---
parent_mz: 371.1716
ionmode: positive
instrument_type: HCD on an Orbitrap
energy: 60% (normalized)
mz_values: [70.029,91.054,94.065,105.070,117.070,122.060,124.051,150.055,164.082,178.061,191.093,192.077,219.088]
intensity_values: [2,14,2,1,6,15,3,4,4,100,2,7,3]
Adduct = [M+H]+
Formula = C19H22N4O4
Smiles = Cc1[nH]c2cc(=O)[nH]n2c(=O)c1CCC(=O)NC(CO)Cc1ccccc1
Name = N-(1-benzyl-2-hydroxy-ethyl)-3-(5-methyl-2,7-dioxo-1,4-dihydropyrazolo[1,5-a]pyrimidin-6-yl)propanamide
